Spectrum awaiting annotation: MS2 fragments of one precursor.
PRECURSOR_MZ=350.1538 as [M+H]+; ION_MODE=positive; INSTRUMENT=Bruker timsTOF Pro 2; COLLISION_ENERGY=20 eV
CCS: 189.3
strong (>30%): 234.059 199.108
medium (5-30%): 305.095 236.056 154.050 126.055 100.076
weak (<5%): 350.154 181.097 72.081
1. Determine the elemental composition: C17H23N3O3S
2. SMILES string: CCNC(=O)C(C)NC(=O)CCC(=O)N1CCSc2ccccc21
